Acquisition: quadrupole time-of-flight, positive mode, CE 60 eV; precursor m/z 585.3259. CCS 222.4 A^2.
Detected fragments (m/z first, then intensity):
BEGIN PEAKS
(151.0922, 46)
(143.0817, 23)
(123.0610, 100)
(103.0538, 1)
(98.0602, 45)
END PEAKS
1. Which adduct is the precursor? [2M+H]+
2. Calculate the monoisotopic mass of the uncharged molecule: 292.1587
3. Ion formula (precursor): C32H43F2N4O4+
4. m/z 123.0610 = C8H8F+
5. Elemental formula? C16H21FN2O2
6. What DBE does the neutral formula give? 7
7. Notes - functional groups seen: amide; lactam; benzene ring; aryl fluoride
8. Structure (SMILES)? CCC(NC(=O)C1CCCC(=O)N1)c1ccc(C)c(F)c1
